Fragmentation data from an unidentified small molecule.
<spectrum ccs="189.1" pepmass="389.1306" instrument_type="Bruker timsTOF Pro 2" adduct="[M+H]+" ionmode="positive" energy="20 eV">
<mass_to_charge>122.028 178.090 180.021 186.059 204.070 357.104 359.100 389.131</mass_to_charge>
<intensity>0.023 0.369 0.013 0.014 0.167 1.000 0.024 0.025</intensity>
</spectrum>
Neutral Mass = 388.1224
Precursor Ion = C17H26ClN2O4S+
Fragments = 357.104 C16H22ClN2O3S+; 204.070 C8H14NO3S+; 178.090 C7H16NO2S+
Neutral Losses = CH4O (methanol) to 357.104
Formula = C17H25ClN2O4S
Rdbe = 6
Groups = methoxy, urea, benzene ring, aryl chloride
Smiles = c1(Cl)ccc(C(CNC(=O)N2CCC(C)(C)S(=O)(=O)CC2)OC)cc1
